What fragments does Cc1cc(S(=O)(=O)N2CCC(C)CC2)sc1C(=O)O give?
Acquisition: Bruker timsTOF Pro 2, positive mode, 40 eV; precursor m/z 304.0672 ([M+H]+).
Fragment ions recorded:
204.9633 6
169.0078 6
156.9959 7
141.0016 10
113.0067 8
98.0975 100
94.9960 26
85.0119 3
84.0819 26
